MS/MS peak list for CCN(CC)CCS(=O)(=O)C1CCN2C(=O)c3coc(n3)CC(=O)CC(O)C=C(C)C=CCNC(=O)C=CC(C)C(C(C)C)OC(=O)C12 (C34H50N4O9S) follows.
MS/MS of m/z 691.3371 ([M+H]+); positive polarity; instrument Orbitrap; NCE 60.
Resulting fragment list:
s > 30 %	166.0894 [C6H16NO2S+] 133.0644 109.1008 105.0695 67.0538 [C5H7+] 58.0648 [C3H8N+]
m 5–30 %	231.0400 205.0606 154.0130 150.0907 121.0649 114.0545 100.1117 [C6H14N+] 95.0488 93.0696 86.0960 [C5H12N+] 81.0694 [C6H9+] 79.0536 73.0882 [C4H11N+] 72.0804 [C4H10N+]
